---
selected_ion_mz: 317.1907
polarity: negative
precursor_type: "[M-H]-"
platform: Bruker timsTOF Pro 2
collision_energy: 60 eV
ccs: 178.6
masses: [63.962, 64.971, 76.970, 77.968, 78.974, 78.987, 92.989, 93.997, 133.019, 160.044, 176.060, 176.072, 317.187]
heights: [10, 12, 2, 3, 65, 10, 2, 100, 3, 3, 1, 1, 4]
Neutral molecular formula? C15H30N2O3S
Give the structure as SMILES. CC1(C)CC(NCC2CCCC2NS(C)(=O)=O)C(C)(C)O1
